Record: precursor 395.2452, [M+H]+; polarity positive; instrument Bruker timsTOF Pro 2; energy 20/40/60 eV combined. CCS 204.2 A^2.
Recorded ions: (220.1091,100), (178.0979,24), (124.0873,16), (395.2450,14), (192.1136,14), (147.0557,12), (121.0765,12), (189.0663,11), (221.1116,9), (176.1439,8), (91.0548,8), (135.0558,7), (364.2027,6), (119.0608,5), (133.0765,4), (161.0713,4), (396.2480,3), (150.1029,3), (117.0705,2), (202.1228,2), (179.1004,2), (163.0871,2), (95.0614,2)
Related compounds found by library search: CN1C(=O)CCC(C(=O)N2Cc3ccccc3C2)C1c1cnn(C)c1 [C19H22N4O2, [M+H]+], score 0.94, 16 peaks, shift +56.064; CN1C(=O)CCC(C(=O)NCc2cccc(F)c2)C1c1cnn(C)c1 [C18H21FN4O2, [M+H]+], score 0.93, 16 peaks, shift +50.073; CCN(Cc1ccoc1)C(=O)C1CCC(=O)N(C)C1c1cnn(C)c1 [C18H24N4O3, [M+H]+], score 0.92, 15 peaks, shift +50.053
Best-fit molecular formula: C23H30N4O2
Annotate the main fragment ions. 220.1091 C11H14N3O2+, 192.1136 C10H14N3O+, 189.0663 C10H9N2O2+, 178.0979 C9H12N3O+, 176.1439 C12H18N+, 147.0557 C8H7N2O+, 124.0873 C6H10N3+, 121.0765 C7H9N2+
What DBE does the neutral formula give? 11
Give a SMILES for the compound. CN1C(=O)CCC(C(=O)N2CCC(Cc3ccccc3)CC2)C1c1cnn(C)c1
